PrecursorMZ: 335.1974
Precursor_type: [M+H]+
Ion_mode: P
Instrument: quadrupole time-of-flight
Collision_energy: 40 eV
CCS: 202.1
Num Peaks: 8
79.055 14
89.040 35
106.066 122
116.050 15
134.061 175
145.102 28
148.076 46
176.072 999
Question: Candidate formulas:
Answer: C15H27FN2O5 (-0.8 ppm), C19H22N6 (-1.4 ppm), C18H26N2O4 (+2.6 ppm), C16H31FN2S2 (-3.4 ppm); 29 CHNOPSFCl formulas within 10 ppm
Question: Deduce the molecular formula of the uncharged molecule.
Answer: C18H26N2O4
Question: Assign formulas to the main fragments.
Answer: 176.072 C10H10NO2+, 148.076 C9H10NO+, 134.061 C8H8NO+, 106.066 C7H8N+, 89.040 C7H5+
Question: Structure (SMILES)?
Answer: COCC1CN(C(=O)c2ccc(CNC(C)=O)cc2)CC(C)(C)O1
Question: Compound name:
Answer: N-({4-[6-(methoxymethyl)-2,2-dimethylmorpholine-4-carbonyl]phenyl}methyl)acetamide
